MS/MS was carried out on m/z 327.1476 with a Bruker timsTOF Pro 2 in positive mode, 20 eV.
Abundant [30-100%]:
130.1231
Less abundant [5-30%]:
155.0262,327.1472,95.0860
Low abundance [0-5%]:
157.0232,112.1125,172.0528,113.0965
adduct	[M+H]+
formula	C16H23ClN2O3
fragments	155.0262 C8H8ClO+; 130.1231 C7H16NO+; 112.1125 C7H14N+; 95.0860 C7H11+
smiles	COc1cccc(Cl)c1CNC(=O)NCC1CCC(C)(C)O1
